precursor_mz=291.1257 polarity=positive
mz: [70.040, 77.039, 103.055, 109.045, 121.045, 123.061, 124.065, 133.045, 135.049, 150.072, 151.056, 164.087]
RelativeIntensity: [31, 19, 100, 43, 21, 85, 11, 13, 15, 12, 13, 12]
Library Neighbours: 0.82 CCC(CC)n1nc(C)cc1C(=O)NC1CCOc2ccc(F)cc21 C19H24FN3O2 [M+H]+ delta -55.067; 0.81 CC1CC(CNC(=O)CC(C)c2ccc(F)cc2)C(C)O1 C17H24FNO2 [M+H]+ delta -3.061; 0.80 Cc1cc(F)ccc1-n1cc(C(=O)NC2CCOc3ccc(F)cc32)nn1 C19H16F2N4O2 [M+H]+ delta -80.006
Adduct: [M+H]+
Formula: C14H15FN4O2
Rdbe: 9
Groups: amide; benzene ring; aryl fluoride
Smiles: CC(C(=O)NC1(c2ccccc2F)COC1)n1cncn1
Instrument: Bruker timsTOF Pro 2
Collision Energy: 40 eV
Ccs: 170.0
